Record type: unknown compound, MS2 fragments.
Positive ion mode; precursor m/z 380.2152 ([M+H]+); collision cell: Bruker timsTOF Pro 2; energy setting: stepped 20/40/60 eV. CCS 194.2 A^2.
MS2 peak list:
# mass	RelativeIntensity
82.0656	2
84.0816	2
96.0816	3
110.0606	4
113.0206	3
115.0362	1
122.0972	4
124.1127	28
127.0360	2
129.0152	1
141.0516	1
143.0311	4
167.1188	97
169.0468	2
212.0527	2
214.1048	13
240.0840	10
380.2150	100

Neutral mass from [M+H]+: 380.2152 - 1.0073 = 379.2079 Da.
Accurate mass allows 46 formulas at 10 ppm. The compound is C20H27F2N3O2 (+2.1 ppm, 8 rings plus double bonds).
My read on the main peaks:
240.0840 C12H12F2NO2+, loss of C8H16N2
214.1048 C11H14F2NO+, loss of C9H14N2O
143.0311 C7H5F2O+, loss of C13H23N3O
124.1127 C8H14N+, loss of C12H14F2N2O2
110.0606 C6H8NO+, loss of C14H20F2N2O
Substructure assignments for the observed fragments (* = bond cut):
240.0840 *C(=O)N1CCC(Oc2ccc(F)cc2F)CC1
214.1048 *N1CCC(Oc2ccc(F)cc2F)CC1
143.0311 *C(*)Oc1ccc(F)cc1F
124.1127 *C1CCN(C2CC2)CC1
Result: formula C20H27F2N3O2, SMILES O=C(NC1CCN(C2CC2)CC1)N1CCC(Oc2ccc(F)cc2F)CC1
